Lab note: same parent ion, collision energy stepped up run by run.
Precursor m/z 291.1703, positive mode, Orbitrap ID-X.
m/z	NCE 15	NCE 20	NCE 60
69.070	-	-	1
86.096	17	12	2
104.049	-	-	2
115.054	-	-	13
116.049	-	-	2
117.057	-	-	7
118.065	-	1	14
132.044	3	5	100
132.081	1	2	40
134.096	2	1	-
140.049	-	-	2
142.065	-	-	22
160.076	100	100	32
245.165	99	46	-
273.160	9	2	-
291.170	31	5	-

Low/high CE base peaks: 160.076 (C10H10NO+) / 132.044 (C8H6NO+).
Ion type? [M+H]+. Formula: C16H22N2O3. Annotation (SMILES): CCC(C)C(NC(=O)N1CCCc2ccccc21)C(=O)O.
